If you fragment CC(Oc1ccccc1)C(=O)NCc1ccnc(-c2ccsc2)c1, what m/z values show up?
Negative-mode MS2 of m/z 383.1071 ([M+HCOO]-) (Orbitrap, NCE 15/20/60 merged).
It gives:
| m/z | rel. int. | ion |
|---|---|---|
| 44.9977 | 100 |  |
| 337.1008 | 59 | C19H17N2O2S- |
| 160.0222 | 30 | C9H6NS- |
| 93.0340 | 28 | C6H5O- |
| 265.0805 | 23 |  |
